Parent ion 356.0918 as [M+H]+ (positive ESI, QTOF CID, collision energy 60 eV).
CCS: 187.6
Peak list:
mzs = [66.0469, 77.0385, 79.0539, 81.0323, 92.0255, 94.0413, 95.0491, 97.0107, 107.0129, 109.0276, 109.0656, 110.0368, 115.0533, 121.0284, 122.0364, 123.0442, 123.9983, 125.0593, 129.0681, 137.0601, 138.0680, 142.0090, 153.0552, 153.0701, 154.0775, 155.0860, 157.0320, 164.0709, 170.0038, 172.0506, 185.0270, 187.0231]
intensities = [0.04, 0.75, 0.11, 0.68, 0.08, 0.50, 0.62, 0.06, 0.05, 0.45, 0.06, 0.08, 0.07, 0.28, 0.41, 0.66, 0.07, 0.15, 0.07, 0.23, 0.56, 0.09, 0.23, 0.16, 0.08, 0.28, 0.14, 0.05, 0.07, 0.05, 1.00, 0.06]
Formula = C14H17N3O6S
Groups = ester, methoxy, aniline nitrogen, sulfonamide, benzene ring, pyrazole
Smiles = CCOC(=O)c1cc(NS(=O)(=O)c2ccc(OC)c(OC)c2)[nH]n1
